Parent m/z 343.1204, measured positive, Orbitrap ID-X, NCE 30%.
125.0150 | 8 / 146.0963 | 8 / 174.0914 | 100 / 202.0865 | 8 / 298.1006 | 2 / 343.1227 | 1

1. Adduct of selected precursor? [M+H]+
2. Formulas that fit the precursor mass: C19H19ClN2O2 (-1.1 ppm), C12H18F4N4OS (-1.8 ppm), C20H14N4O2 (+4.2 ppm), C12H15F5N4O2 (+4.7 ppm); 36 CHNOPSFCl formulas within 5 ppm
3. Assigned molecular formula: C19H19ClN2O2
4. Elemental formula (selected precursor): C19H20ClN2O2+
5. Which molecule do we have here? N-[(2-CHLOROPHENYL)METHYL]-2-(3,3-DIMETHYL-2-OXO-2,3-DIHYDRO-1H-INDOL-1-YL)ACETAMIDE
6. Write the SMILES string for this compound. C(=O)(CN1C(=O)C(C)(C)c2ccccc21)NCc1ccccc1Cl
